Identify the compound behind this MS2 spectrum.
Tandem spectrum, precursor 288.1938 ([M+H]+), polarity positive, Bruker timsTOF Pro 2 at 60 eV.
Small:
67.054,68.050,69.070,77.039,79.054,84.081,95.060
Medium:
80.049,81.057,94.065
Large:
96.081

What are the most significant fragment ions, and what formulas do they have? 96.081 C6H10N+, 95.060 C5H7N2+, 94.065 C6H8N+, 81.057 C5H7N+, 80.049 C5H6N+, 79.054 C6H7+, 69.070 C5H9+, 68.050 C4H6N+. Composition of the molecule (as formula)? C14H21N7. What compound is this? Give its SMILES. C1(Cn2cc(C)cn2)CCCN1Cc1nnnn1C1CC1.
